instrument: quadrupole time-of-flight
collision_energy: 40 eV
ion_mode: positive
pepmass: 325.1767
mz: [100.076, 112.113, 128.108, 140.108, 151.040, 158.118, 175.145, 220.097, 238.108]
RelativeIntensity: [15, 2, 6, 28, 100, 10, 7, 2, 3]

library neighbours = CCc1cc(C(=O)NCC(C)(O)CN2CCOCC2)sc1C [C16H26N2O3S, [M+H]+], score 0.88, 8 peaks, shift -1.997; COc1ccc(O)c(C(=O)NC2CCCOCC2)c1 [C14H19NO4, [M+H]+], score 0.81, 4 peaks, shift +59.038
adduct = [M+H]+
formula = C16H24N2O5
precursor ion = C16H25N2O5+
fragments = 151.040 C8H7O3+; 140.108 C8H14NO+; 100.076 C5H10NO+
smiles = c1(C(=O)NCC(C)(O)CN2CCOCC2)ccc(OC)cc1O
